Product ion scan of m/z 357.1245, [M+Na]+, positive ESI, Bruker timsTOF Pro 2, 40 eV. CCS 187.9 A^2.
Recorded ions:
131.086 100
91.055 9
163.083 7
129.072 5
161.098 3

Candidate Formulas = C17H22N2O3S (+0.5 ppm), C25H18O (-1.5 ppm), C16H25Cl2FN2 (-7.8 ppm), C9H19ClN10O2 (-8.4 ppm), C14H26N2O3S2 (-9.6 ppm); 61 CHNOPSFCl formulas within 10 ppm
Formula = C17H22N2O3S
Fragments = 163.083 C7H12N2NaO+, 131.086 C10H11+, 91.055 C7H7+
Smiles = CC(C)(C)c1nc(CS(=O)(=O)C2CCCc3ccccc32)no1
Name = 5-tert-butyl-3-[(1,2,3,4-tetrahydronaphthalene-1-sulfonyl)methyl]-1,2,4-oxadiazole
